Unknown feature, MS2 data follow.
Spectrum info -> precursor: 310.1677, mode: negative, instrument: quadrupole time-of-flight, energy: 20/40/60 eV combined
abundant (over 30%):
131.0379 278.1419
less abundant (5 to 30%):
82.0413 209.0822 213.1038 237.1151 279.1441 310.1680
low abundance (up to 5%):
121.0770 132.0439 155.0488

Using [M-H]-, the arithmetic 310.1677 + 1.0073 gives 311.1750 Da for M.
10 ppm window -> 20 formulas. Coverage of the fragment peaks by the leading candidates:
C17H21N5O +1.2 ppm, 96%
C11H26ClN5O3 +8.2 ppm, 87%
C10H26N5O4P +8.8 ppm, 95%
C17H26FNOS +9.8 ppm, 90%
Most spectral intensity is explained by C17H21N5O; it sits at +1.2 ppm with RDBE 10.
Explaining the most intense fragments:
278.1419 C16H16N5-, loss of methanol (CH4O)
237.1151 C14H13N4-, loss of C3H7NO
213.1038 C13H13N2O-, loss of C4H7N3
209.0822 C12H9N4-, loss of C5H11NO
82.0413 C3H4N3-, loss of C14H16N2O
Substructures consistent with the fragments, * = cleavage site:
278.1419 *c1ccc(C#N)cc1CN1CCCCC1c1n[nH]c(C)n1
213.1038 *Oc1ccc(C#N)cc1CN1CCCCC1*
82.0413 *c1n[nH]c(C)n1
Correct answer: COc1ccc(C#N)cc1CN1CCCCC1c1n[nH]c(C)n1 with formula C17H21N5O
